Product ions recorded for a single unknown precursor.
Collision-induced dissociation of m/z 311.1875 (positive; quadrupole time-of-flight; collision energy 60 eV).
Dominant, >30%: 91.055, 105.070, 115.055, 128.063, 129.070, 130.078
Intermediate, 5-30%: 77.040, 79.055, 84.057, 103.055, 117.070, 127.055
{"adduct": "[M+H]+", "formula": "C18H22N4O", "name": "N-cyclopropyl-1-methyl-N-[3-(2-methylphenyl)cyclobutyl]-1H-1,2,3-triazole-5-carboxamide", "smiles": "Cc1ccccc1C1CC(N(C(=O)c2cnnn2C)C2CC2)C1"}
